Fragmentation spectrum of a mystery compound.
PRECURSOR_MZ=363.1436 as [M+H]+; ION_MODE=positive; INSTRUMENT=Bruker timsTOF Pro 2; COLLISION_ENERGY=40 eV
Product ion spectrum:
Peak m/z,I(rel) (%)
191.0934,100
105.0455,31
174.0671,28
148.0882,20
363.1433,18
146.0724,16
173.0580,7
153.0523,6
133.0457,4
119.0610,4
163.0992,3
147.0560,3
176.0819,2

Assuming [M+H]+, subtracting the adduct gives 363.1436 - 1.0073 = 362.1363 Da for the neutral.
Even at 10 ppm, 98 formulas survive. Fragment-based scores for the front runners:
C13H15FN10O2 -0.1 ppm, 100%
C15H18F4N4O2 -0.7 ppm, 100%
C14H19N8O2P -1.5 ppm, 100%
C18H17F3N4O +2.4 ppm, 100%
C10H16F2N10O3 -3.2 ppm, 100%
Equally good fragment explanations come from C18H17F3N4O and C13H15FN10O2. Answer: C18H17F3N4O, with +2.4 ppm error and RDBE 11.
Reading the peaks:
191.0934 C9H11N4O+, loss of C9H7F3
174.0671 C9H8N3O+, loss of C9H10F3N
173.0580 C9H8F3+, loss of C9H10N4O
Substructures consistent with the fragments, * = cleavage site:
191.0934 *NC(=O)c1cc(C)nc2c1cnn2C
174.0671 *C(=O)c1cc(C)nc2c1cnn2C
173.0580 *C(C)c1cccc(C(F)(F)F)c1
Correct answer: c1(C(F)(F)F)cccc(C(C)NC(=O)c2cc(C)nc3c2cnn3C)c1 with formula C18H17F3N4O
